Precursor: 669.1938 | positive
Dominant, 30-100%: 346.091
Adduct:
[2M+Na]+
Neutral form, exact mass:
323.1018
Determine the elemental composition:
C16H13N5O3
Instrument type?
Bruker timsTOF Pro 2
CE:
20/40/60 eV combined
CCS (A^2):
233.3
